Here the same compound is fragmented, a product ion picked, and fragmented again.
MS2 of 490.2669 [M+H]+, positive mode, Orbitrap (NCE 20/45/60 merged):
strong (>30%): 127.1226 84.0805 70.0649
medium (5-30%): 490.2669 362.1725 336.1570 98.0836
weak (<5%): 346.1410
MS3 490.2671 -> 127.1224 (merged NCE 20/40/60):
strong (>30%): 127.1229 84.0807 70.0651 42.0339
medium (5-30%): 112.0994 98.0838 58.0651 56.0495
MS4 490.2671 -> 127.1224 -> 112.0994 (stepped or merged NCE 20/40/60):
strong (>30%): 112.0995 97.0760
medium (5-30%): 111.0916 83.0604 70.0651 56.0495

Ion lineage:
C25H32N9O2+ -(C18H17N7O2)-> C7H15N2+ -(CH3)-> C6H12N2+
Formula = C25H31N9O2
Smiles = COc1nn(C)cc1Nc1nccc(-c2c[nH]c3c(NC(=O)C(C)N4CCN(C)CC4)cccc23)n1
Name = golidocitinib
